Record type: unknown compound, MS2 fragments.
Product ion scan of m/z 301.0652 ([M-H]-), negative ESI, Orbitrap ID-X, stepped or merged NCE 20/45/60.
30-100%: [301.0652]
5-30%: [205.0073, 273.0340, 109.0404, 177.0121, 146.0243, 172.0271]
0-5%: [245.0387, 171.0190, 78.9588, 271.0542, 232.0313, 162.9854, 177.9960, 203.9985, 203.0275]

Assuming [M-H]-, what neutral mass results? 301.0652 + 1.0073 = 302.0725 Da.
A 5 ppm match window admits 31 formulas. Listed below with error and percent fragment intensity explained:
C15H14N2O3S -0.1 ppm, 96%
C7H16ClFN6O2S -1.1 ppm, 89%
C12H15FN2O4S -3.9 ppm, 89%
Assigned: C15H14N2O3S; ppm error -0.1; rings + double bonds 10.
Fragment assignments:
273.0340 C13H9N2O3S-, loss of ethylene (C2H4)
245.0387 C12H9N2O2S-, loss of C3H4O
205.0073 C9H5N2O2S-, loss of C6H8O
177.0121 C8H5N2OS-, loss of C7H8O2
Answer: C15H14N2O3S, O=C(Nc1nc(-c2ccc3c(c2)OCCO3)cs1)C1CC1
